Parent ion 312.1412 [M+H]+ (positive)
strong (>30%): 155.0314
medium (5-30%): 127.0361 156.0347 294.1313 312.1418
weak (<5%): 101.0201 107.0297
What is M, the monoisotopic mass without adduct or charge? 311.1333
Best-fit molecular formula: C16H19F2NO3
Which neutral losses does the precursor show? H2O (water) to 294.1313
List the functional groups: carboxylic acid; amide; benzene ring; piperidine; aryl fluoride
Give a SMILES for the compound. Cc1ccc(C(=O)N2CCCC(CCC(=O)O)C2)c(F)c1F
Instrument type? Bruker timsTOF Pro 2
CE: 20/40/60 eV combined
Collision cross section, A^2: 166.5
